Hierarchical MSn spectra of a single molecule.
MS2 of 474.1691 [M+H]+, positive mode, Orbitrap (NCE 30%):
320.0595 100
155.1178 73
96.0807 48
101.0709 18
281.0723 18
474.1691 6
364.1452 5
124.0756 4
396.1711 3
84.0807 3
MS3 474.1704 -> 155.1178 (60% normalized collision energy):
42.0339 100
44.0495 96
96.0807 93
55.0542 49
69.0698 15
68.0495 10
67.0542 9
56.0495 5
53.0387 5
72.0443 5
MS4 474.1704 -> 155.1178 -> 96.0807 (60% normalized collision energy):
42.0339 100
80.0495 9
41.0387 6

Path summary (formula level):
C23H26ClFN5O3+ -(C15H11ClFN3O2)-> C8H15N2O+ -(C2H5NO)-> C6H10N+
Question: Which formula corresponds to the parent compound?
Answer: C23H25ClFN5O3
Question: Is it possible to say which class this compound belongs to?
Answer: Carboxylic acids and derivatives / Amino acids, peptides, and analogues
Question: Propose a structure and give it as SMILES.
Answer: CNC(=O)CN1CCC(Oc2cc3c(Nc4cccc(Cl)c4F)ncnc3cc2OC)CC1
Question: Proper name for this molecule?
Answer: Sapitinib
